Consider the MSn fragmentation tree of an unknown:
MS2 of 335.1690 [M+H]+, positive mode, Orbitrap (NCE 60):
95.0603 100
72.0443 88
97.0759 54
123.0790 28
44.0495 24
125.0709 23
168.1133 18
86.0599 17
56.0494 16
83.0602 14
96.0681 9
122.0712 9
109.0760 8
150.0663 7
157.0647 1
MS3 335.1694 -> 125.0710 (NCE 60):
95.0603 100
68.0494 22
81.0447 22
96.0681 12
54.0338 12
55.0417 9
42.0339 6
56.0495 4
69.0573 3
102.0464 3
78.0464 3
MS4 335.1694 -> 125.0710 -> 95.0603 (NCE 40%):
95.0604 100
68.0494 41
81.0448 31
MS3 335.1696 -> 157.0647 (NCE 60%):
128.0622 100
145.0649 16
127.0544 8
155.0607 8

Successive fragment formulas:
C14H22F3N4O2+ -(C8H13F3N2O)-> C6H9N2O+ -(CH2O)-> C5H7N2+
FORMULA: C14H21F3N4O2
SMILES: CC(C)C(NC(=O)N1CCOC(c2ccnn2C)C1)C(F)(F)F
